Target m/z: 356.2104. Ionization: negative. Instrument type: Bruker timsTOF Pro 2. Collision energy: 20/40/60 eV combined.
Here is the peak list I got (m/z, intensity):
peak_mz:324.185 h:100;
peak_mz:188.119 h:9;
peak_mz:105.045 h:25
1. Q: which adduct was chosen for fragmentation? [M-H]-
2. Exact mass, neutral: 357.2165
3. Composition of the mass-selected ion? C19H26N5O2-
4. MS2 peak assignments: 324.185 C18H22N5O-; 188.119 C11H14N3-; 105.045 C6H5N2-
5. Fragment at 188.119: C11H14N3-
6. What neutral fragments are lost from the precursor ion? CH4O (methanol) to 324.185
7. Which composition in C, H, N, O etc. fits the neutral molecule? C19H27N5O2
8. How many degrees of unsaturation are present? 9
9. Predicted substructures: amide, methoxy, aniline nitrogen, pyridine, pyrrolidine, imidazole
10. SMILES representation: O=C(c1ccc(N(CC)CCC)nc1)N1CC(OC)CC1c1ncc[nH]1
11. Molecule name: N-ethyl-5-[(4R)-2-(1H-imidazol-2-yl)-4-methoxypyrrolidine-1-carbonyl]-N-propylpyridin-2-amine
